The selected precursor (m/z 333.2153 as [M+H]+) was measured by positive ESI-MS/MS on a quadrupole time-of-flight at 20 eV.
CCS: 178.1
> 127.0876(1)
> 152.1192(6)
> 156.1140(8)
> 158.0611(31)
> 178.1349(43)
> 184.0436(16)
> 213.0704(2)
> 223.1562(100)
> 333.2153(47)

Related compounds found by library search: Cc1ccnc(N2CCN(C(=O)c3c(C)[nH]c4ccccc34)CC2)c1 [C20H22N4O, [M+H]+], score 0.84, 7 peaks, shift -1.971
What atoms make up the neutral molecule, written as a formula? C15H24N8O
Loss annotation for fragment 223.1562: C4H6N4
Substructure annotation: tertiary amine; morpholine
Candidate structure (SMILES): CC(C)(C)c1n[nH]c(C2CN(Cc3nnnn3C3CC3)CCO2)n1
